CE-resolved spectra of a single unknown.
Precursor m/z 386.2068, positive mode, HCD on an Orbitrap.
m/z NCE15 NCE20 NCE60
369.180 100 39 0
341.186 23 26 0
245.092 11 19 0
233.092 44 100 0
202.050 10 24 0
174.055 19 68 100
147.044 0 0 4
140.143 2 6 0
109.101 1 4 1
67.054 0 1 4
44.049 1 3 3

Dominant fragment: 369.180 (C21H25N2O4+) at low energy, 174.055 (C10H8NO2+) at high energy.
How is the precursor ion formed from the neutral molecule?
[M+H]+
Main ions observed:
369.180 C21H25N2O4+; 341.186 C20H25N2O3+; 245.092 C13H13N2O3+; 233.092 C12H13N2O3+; 202.050 C11H8NO3+; 174.055 C10H8NO2+
Give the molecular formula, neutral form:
C21H27N3O4
SMILES:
Cc1ccc2c(c1)C(=O)N(CC(=O)N(CCC1CCCCC1)CC(N)=O)C2=O
